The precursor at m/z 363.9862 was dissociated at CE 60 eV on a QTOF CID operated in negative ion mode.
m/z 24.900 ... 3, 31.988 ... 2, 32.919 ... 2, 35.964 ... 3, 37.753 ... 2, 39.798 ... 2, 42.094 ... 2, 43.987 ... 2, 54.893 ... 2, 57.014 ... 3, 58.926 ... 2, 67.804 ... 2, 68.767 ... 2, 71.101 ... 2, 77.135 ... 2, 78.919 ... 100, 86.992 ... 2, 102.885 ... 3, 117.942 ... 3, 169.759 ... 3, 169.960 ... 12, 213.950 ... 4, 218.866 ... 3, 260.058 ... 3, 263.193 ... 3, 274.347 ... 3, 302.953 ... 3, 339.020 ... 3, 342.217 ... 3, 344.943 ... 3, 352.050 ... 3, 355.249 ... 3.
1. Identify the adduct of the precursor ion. [M-H]-
2. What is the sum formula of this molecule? C12H16BrNO5S
3. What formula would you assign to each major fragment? 213.950 C7H5BrNO2-, 169.960 C6H5BrN-, 78.919 Br-
4. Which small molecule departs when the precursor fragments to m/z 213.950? C5H10O3S
5. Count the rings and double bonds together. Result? 5
6. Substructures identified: carboxylic acid; methoxy; aniline nitrogen; sulfonamide; benzene ring; aryl bromide
7. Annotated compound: 3-bromo-5-(2-methoxybutanesulfonamido)benzoic acid
8. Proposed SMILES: CCC(CS(=O)(=O)Nc1cc(Br)cc(C(=O)O)c1)OC
